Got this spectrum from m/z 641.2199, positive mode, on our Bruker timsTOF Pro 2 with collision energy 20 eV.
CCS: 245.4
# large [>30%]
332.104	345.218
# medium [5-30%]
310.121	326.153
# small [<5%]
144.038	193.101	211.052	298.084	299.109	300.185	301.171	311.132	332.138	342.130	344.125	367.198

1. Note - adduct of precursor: [2M+Na]+
2. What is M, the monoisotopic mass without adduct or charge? 309.1147
3. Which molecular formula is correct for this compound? C14H19N3O3S
4. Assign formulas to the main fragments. 332.104 C14H19N3NaO3S+
5. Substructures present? phenol, aniline nitrogen, sulfonamide, benzene ring, pyrazole
6. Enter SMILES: n1c(C)c(S(=O)(=O)Nc2c(C)cccc2O)c(C)n1CC
